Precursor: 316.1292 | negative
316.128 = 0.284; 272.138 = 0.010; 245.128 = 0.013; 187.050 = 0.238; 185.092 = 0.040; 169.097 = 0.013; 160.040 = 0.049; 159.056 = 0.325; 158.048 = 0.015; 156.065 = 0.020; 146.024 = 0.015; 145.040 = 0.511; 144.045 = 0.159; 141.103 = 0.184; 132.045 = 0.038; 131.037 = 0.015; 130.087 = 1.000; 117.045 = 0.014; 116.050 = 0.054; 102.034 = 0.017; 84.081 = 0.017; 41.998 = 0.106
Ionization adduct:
[M-H]-
So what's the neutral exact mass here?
317.1376
Anyone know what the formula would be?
C16H19N3O4
What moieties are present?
carboxylic acid; amide; benzene ring
Structure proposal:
CC(C)CC(NC(=O)Cn1ncc2ccccc2c1=O)C(=O)O
Instrument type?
Orbitrap ID-X, MSn scans merged into one pseudo-MS2
Which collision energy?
stepped or merged NCE 20/30/40/60
